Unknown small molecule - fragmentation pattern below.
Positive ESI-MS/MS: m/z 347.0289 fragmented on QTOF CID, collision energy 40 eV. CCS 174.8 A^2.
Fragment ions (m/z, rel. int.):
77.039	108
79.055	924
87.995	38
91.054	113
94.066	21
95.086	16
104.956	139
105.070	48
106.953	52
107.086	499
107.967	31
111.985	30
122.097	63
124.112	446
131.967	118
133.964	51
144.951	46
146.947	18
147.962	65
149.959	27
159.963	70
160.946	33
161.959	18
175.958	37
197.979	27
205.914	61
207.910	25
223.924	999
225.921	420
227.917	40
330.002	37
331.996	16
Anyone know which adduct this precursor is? [M+H]+. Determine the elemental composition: C13H15ClN2O3S2. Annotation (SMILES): NS(=O)(=O)c1sc(Cl)cc1C(=O)NC1C2C3CCC(C3)C12. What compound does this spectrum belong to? 5-chloro-2-sulfamoyl-N-{tricyclo[3.2.1.0,2,4]octan-3-yl}thiophene-3-carboxamide.
